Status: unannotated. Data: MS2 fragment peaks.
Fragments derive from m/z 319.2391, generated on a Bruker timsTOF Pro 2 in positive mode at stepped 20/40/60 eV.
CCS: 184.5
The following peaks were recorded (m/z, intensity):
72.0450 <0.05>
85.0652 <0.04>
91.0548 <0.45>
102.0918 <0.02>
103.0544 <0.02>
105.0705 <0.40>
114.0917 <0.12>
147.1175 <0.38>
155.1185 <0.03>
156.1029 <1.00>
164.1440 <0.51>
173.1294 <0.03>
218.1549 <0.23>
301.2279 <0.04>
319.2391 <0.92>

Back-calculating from [M+H]+, 319.2391 - 1.0073 yields a neutral mass of 318.2318 Da.
Got 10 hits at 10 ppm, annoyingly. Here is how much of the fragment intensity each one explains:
C16H31FN2O3 -0.1 ppm, 39%
C12H30N8S +1.3 ppm, 45%
C19H30N2O2 +3.4 ppm, 100%
Since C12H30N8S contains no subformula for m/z 301.2279, and C19H30N2O2 yields C19H29N2O+, the latter is preferred.
Fragments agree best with C19H30N2O2, which has 6 rings plus double bonds and a +3.4 ppm error.
What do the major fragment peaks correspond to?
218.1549 C14H20NO+, loss of C5H11NO
164.1440 C11H18N+, loss of C8H13NO2
156.1029 C8H14NO2+, loss of C11H17N
147.1175 C11H15+, loss of C8H16N2O2
105.0705 C8H9+, loss of C11H22N2O2
Give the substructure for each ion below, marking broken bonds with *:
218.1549 *CCC(=O)NC(C)C(C)(C)c1ccccc1
164.1440 *NC(C)C(C)(C)c1ccccc1
156.1029 *C(=O)CCNC(=O)C(C)(C)C
147.1175 *C(C)C(C)(C)c1ccccc1
The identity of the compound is CC(NC(=O)CCNC(=O)C(C)(C)C)C(C)(C)c1ccccc1, formula C19H30N2O2.
